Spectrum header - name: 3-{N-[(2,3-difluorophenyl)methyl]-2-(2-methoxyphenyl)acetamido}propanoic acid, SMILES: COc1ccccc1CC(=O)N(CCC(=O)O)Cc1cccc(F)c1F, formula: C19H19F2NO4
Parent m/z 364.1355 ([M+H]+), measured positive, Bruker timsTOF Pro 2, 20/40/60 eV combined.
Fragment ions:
mz_values: [65.0388,91.0545,93.0701,121.0650,127.0356,156.0623,198.0727,216.0836,346.1242,364.1357]
intensity_values: [2,78,9,100,64,29,5,91,4,12]
ann: ["C5H5+","C7H7+","C7H9+","C8H9O+","C7H5F2+","C8H8F2N+","C10H10F2NO+","C10H12F2NO2+","C19H18F2NO3+","C19H20F2NO4+"]
CCS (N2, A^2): 178.9
